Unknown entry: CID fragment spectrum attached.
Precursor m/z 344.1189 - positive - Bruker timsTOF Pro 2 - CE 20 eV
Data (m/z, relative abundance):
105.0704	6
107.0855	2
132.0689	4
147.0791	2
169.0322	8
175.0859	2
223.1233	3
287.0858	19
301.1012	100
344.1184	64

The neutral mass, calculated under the [M+H]+ assumption, is 344.1189 - 1.0073 = 343.1116 Da.
Accurate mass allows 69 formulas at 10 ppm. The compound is C16H17N5O2S (+3.9 ppm, 11 rings plus double bonds).
Identify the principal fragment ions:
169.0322 C8H9O2S+, loss of C8H9N5
105.0704 C8H9+, loss of C8H9N5O2S
Structural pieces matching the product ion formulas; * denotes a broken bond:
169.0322 *S(=O)(=O)c1cc(C)ccc1C
105.0704 *c1cc(C)ccc1C
It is 2,5-dimethyl-N-[3-(1-methyl-1H-1,2,3,4-tetrazol-5-yl)phenyl]benzene-1-sulfonamide, C16H17N5O2S; SMILES string Cc1ccc(C)c(S(=O)(=O)Nc2cccc(-c3nnnn3C)c2)c1.
